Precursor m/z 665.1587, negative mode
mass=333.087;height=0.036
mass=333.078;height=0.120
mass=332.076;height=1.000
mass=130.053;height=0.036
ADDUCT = [2M-H]-
NEUTRAL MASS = 333.0824
FORMULA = C14H14F3NO5
SMILES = O=C(O)C1CN(C(=O)Cc2ccc(OC(F)(F)F)cc2)CCO1
INSTRUMENT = Bruker timsTOF Pro 2
COLLISION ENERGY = 20 eV
CCS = 242.2
